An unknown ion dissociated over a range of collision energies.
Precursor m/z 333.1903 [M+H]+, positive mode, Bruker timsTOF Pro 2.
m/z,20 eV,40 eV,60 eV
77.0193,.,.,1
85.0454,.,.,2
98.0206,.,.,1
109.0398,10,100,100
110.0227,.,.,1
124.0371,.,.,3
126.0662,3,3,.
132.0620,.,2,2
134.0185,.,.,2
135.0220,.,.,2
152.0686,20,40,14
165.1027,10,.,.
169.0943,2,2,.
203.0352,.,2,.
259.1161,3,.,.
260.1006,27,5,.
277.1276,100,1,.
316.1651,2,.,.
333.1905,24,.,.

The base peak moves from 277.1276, C11H16F3N4O+, at the lowest energy to 109.0398, C5H5N2O+, at the highest.
Fragments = 277.1276 C11H16F3N4O+; 260.1006 C11H13F3N3O+; 165.1027 C9H13N2O+; 152.0686 C6H9F3N+; 109.0398 C5H5N2O+
Formula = C15H23F3N4O
Smiles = Cc1cc(C(=O)N2CC(N)CCC2C(F)(F)F)nn1C(C)(C)C
